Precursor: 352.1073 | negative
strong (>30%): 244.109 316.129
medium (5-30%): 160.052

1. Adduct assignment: [M+Cl]-
2. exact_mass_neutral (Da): 317.1376
3. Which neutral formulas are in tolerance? C16H19N3O4 (+1.1 ppm), C17H15N7 (-3.1 ppm), C12H26F2NO2PS (-3.5 ppm), C12H23F3NO3P (+3.6 ppm), C10H20N7O3P (+4.3 ppm); 20 CHNOPSFCl formulas within 5 ppm
4. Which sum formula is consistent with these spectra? C16H19N3O4
5. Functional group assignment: carboxylic acid; amide; benzene ring; pyrazole
6. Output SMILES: O=C(O)CCN(CC1CCCO1)C(=O)c1ccc2[nH]ncc2c1
7. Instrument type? Orbitrap ID-X, MSn scans merged into one pseudo-MS2
8. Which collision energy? merged NCE 15/20/40/60
